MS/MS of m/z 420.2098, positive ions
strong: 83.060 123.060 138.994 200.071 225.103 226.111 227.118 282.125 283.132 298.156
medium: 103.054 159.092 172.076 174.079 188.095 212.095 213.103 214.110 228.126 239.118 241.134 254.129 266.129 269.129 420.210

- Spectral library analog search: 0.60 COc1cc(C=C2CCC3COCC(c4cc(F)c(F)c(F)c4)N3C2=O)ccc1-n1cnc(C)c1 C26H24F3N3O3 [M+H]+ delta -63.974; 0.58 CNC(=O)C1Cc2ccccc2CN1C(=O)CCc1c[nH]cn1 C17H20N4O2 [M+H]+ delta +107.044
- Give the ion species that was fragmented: [M+H]+
- Formula: C25H26FN3O2
- What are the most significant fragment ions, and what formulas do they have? 298.156 C17H20N3O2+; 283.132 C16H17N3O2+; 282.125 C16H16N3O2+; 227.118 C14H15N2O+; 226.111 C14H14N2O+
- Best-matching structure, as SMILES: COc1cc(C=C2CCCN(C(C)c3ccc(F)cc3)C2=O)ccc1-n1cnc(C)c1
- Instrument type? Orbitrap ID-X
- Which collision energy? NCE 60%
